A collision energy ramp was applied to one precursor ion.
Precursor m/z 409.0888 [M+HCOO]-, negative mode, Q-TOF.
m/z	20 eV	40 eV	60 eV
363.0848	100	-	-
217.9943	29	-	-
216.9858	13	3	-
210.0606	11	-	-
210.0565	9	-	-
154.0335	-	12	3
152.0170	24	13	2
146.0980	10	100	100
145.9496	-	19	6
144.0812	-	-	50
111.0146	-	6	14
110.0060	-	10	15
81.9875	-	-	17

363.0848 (C17H19N2O3S2-) is most intense at low collision energy but is overtaken by 146.0980 (C10H12N-) at high collision energy.
Molecular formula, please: C17H20N2O3S2. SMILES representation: CCc1cccc2c1N(S(=O)(=O)c1ccc(CNC(C)=O)s1)CC2.
